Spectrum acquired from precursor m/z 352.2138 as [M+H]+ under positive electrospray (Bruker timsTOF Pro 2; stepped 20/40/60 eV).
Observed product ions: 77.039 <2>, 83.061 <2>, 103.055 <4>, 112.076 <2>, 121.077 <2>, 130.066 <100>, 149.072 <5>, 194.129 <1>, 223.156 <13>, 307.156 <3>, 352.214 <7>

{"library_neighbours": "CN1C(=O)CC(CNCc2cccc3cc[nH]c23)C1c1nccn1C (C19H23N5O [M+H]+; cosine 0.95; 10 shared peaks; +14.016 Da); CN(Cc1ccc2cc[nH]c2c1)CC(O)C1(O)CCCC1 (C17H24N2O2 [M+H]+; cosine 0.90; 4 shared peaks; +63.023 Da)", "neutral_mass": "351.2059", "candidate_formulas": "C20H25N5O (+1.7 ppm), C12H26F5N5O (+2.2 ppm), C14H27F2N5O3 (-4.8 ppm), C12H26FN7O4 (+9.9 ppm); 24 CHNOPSFCl formulas within 10 ppm", "formula": "C20H25N5O", "smiles": "CCN1C(=O)CC(CNCc2cccc3[nH]ccc23)C1c1nccn1C"}
